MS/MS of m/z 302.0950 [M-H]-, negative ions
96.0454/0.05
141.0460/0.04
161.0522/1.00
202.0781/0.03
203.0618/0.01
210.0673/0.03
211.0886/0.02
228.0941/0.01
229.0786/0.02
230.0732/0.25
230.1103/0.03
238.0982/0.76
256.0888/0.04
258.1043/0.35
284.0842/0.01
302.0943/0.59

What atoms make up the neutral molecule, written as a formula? C15H14FN3O3. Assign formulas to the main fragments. 258.1043 C14H13FN3O-; 238.0982 C14H12N3O-; 230.0732 C12H9FN3O-; 161.0522 C9H6FN2-; 96.0454 C5H6NO-. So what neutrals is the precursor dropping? CO2 (carbon dioxide) to 258.1043. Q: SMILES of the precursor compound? O=C(O)C1CCCN1C(=O)c1ccc(-n2cccn2)c(F)c1. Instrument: Bruker timsTOF Pro 2. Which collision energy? 20 eV. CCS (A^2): 173.2.
